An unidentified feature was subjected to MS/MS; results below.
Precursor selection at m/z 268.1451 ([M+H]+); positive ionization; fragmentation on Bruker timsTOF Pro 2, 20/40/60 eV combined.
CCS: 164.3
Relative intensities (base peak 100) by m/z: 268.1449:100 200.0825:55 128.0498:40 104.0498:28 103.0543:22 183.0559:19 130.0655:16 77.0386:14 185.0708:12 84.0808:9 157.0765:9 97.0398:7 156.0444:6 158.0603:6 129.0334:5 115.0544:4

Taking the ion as [M+H]+, the neutral mass is 268.1451 - 1.0073 = 267.1378 Da.
Got 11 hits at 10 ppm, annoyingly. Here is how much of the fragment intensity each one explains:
C16H17N3O +2.5 ppm, 100%
C8H21N5O3S +4.9 ppm, 64%
C9H14FN9 +8.2 ppm, 61%
Given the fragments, C16H17N3O is the most plausible formula (+2.5 ppm; RDBE 10).
Proposed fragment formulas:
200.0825 C11H10N3O+, loss of C5H8
185.0708 C11H9N2O+, loss of C5H9N
183.0559 C11H7N2O+, loss of C5H11N
157.0765 C10H9N2+, loss of C6H9NO
84.0808 C5H10N+, loss of C11H8N2O
77.0386 C6H5+, loss of C10H13N3O; phenyl
Everything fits N-(1-cyclopropylethyl)-4-phenylpyrimidine-5-carboxamide, C16H17N3O, SMILES CC(NC(=O)c1cncnc1-c1ccccc1)C1CC1.
